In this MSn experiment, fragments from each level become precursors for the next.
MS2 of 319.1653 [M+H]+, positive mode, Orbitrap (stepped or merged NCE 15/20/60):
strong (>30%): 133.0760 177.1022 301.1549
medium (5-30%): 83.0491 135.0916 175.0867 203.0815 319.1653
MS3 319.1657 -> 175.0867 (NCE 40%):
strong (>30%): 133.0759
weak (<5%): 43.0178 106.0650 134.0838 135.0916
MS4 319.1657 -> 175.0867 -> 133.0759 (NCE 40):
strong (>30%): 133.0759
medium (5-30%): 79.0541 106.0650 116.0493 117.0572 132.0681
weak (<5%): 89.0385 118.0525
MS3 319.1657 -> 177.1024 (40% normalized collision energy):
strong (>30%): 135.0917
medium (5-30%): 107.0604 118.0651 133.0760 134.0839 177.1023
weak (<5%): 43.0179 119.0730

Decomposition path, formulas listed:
C17H23N2O4+ -(C7H12O3)-> C10H11N2O+ -(C2H2O)-> C8H9N2+
C17H23N2O4+ -(C7H10O3)-> C10H13N2O+
- Deduce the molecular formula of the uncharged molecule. C17H22N2O4
- To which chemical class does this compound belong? Organoheterocyclic compounds > Indoles and derivatives
- Structure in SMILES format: CC(=O)N1CCc2cc(NC(=O)CC(C)(C)CC(=O)O)ccc21
